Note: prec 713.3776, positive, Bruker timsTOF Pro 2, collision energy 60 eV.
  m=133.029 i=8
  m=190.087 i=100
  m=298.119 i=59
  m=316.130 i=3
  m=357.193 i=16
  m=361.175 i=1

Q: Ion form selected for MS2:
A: [2M+H]+
Q: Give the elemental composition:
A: C19H24N4O3
Q: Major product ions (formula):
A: 357.193 C19H25N4O3+, 298.119 C16H16N3O3+, 190.087 C11H12NO2+
Q: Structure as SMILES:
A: CCN(C)C(=O)c1cccc(C(=O)N2CCC(c3nc(C)no3)CC2)c1
